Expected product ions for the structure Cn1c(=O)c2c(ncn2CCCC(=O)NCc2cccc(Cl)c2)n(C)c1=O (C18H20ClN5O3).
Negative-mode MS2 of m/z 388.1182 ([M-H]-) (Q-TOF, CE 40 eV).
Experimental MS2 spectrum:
High [30-100%]: 179.058 [C7H7N4O2-] | Mid [5-30%]: 122.036 164.034
